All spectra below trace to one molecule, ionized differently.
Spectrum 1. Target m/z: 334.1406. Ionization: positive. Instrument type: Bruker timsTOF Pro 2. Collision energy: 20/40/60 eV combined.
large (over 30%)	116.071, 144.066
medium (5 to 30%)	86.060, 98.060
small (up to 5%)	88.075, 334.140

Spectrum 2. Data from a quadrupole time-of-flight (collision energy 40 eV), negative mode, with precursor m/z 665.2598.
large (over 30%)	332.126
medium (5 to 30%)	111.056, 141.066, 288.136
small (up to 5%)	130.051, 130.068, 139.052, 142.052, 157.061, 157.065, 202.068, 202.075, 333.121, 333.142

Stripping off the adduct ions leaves 333.1333 from 334.1406 as [M+H]+, 333.1335 from 665.2598 as [2M-H]-.
Question: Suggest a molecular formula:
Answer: C16H19N3O5
Question: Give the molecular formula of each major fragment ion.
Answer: from the [2M-H]- precursor, 332.126 C16H18N3O5-, 288.136 C15H18N3O3-
Question: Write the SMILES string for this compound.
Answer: COc1cc(-c2noc(CN3CCOCC3C(=O)O)n2)ccc1C
